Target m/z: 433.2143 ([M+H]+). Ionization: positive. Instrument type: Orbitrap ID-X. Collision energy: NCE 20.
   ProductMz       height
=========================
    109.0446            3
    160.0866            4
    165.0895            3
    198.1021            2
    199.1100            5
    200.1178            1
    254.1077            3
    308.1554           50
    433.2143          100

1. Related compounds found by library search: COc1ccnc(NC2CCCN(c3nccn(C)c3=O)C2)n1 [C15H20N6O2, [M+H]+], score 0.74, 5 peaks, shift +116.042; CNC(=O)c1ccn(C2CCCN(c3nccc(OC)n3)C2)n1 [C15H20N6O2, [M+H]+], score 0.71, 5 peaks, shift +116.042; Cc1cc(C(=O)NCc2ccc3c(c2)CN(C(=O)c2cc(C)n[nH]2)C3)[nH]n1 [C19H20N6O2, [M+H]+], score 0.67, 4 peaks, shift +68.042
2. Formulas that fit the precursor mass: C24H25FN6O (-0.8 ppm), C23H35ClF2OS (+1.2 ppm), C15H28N8O7 (-2.5 ppm), C21H31F3N2O2S (+2.8 ppm), C13H28ClF3N10O (-4.2 ppm); 66 CHNOPSFCl formulas within 5 ppm
3. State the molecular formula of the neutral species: C24H25FN6O
4. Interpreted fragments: 308.1554 C19H19FN3+; 160.0866 C9H10N3+
5. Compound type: Organoheterocyclic compounds > Benzimidazoles
6. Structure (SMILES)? CN(c1nccc(=O)[nH]1)C1CCN(c2nc3ccccc3n2Cc2ccc(F)cc2)CC1
7. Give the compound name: Mizolastine
